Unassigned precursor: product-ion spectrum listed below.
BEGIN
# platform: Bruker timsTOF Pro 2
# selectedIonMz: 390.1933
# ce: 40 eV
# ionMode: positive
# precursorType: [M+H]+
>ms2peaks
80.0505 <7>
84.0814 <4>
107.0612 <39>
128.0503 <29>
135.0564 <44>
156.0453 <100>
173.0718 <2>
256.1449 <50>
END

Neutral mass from [M+H]+: 390.1933 - 1.0073 = 389.1860 Da.
75 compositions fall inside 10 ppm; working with C22H23N5O2 (+2.2 ppm; RDBE 14).
Candidate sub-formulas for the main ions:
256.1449 C15H18N3O+, loss of C7H6N2O
156.0453 C10H6NO+, loss of C12H18N4O
135.0564 C7H7N2O+, loss of C15H17N3O
128.0503 C9H6N+, loss of C13H18N4O2
107.0612 C6H7N2+, loss of C16H17N3O2
84.0814 C5H10N+, loss of C17H14N4O2
80.0505 C5H6N+, loss of C17H18N4O2
Fragment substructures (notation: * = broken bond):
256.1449 *NC1CCN(C(=O)c2cncc3ccccc23)C1C
156.0453 *C(=O)c1cncc2ccccc12
135.0564 *C(=O)C1CC1c1c[nH]cn1
128.0503 *c1cncc2ccccc12
It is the C22H23N5O2 compound drawn as CC1C(NC(=O)C2CC2c2c[nH]cn2)CCN1C(=O)c1cncc2ccccc12.
